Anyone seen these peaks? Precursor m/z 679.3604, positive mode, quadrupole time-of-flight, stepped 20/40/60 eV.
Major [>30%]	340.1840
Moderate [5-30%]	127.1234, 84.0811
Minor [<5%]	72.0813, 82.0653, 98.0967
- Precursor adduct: [2M+H]+
- Give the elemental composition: C17H23F2N3O2
- SMILES: Cc1ccc(OC(F)F)c(CNC(=O)N2CCN3CCC2CC3)c1
